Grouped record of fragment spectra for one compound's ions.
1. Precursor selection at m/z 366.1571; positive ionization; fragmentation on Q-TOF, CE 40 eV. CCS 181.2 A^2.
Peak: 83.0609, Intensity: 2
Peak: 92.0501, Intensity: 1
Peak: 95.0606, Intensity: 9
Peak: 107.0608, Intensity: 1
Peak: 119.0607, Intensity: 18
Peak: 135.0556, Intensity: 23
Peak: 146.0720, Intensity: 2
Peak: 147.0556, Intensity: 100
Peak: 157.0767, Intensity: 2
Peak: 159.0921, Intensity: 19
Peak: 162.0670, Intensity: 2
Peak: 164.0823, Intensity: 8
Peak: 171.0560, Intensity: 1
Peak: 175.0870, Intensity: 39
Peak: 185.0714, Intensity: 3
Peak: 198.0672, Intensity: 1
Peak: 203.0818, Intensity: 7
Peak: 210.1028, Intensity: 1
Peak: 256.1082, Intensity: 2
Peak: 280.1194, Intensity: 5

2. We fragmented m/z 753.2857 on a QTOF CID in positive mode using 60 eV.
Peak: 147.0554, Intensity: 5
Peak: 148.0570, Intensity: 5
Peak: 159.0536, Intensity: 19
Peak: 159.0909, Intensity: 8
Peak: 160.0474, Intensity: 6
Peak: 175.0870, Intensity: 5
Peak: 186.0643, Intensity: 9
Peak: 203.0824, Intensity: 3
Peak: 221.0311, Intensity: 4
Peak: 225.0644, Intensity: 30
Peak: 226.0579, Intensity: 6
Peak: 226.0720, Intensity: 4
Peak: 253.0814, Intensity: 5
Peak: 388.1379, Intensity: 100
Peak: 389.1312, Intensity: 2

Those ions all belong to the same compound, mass 365.1498 from 366.1571 as [M+H]+; 365.1482 from 753.2857 as [2M+Na]+.
Which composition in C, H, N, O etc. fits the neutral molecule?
C19H19N5O3
Top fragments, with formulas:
from the [2M+Na]+ precursor, 388.1379 C19H19N5NaO3+, 225.0644 C11H10N2NaO2+, 186.0643 C8H9N3NaO+, 159.0909 C10H11N2+, 159.0536 C7H8N2NaO+
So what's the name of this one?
5-[(4-methyl-1H-pyrazol-1-yl)methyl]-N-[2-(2-oxopyrrolidin-1-yl)phenyl]-1,2-oxazole-3-carboxamide
Structure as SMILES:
Cc1cnn(Cc2cc(C(=O)Nc3ccccc3N3CCCC3=O)no2)c1
